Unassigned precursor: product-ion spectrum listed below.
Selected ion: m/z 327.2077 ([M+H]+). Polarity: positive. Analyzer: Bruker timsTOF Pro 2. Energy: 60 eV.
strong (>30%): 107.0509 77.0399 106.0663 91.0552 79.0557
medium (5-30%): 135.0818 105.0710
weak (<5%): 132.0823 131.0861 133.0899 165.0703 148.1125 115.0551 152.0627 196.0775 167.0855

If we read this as [M+H]+, the neutral should be 327.2077 - 1.0073 = 326.2004 Da.
Got 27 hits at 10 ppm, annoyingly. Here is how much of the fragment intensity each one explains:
C13H26N8S +0.9 ppm, 98%
C20H26N2O2 +3.1 ppm, 100%
C17H30N2O2S -7.3 ppm, 98%
Looks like C20H26N2O2 is the answer: fragments fit, +3.1 ppm, RDBE 9.
Peak-by-peak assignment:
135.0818 C9H11O+, loss of C11H16N2O
107.0509 C7H7O+, loss of C13H20N2O
106.0663 C7H8N+, loss of C13H19NO2
105.0710 C8H9+, loss of C12H18N2O2
91.0552 C7H7+, loss of C13H20N2O2; benzyl/tropylium
79.0557 C6H7+, loss of C14H20N2O2
77.0399 C6H5+, loss of C14H22N2O2; phenyl
Q: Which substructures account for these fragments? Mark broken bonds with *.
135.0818 *Cc1cccc(OCC)c1
Output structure CCOc1cccc(CNCc2cccc(NC(=O)C(C)C)c2)c1, formula C20H26N2O2.
